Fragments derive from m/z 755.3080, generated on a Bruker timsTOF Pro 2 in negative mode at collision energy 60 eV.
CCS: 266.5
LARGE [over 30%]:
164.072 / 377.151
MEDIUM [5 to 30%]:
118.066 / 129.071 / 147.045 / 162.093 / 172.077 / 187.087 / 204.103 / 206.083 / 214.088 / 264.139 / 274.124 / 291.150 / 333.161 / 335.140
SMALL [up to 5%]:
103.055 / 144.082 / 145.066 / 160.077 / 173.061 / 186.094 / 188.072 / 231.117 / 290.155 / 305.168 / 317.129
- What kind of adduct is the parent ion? [2M-H]-
- Formula: C22H22N2O4
- What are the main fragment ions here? 377.151 C22H21N2O4-, 291.150 C19H19N2O-, 164.072 C9H10NO2-
- Predicted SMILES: C(=O)(CC1c2ccccc2C=CN1C(C)=O)NC(Cc1ccccc1)C(=O)O
